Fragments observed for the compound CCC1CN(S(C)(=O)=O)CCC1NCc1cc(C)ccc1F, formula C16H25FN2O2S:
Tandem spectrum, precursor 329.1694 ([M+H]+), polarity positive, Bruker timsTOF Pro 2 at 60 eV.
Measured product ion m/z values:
**>30%** 123.0609 [C8H8F+], 103.0545 [C8H7+], 77.0386 [C6H5+]
**5-30%** 112.1124 [C7H14N+], 97.0450 [C6H6F+], 82.0651 [C5H8N+]
**<5%** 121.0448 [C8H6F+], 110.0967 [C7H12N+], 102.0462 [C8H6+], 96.0807 [C6H10N+], 95.0288 [C6H4F+], 84.0810 [C5H10N+], 83.0857 [C6H11+], 83.0728 [C5H9N+], 70.0652 [C4H8N+], 68.0498 [C4H6N+]
CCS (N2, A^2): 172.1
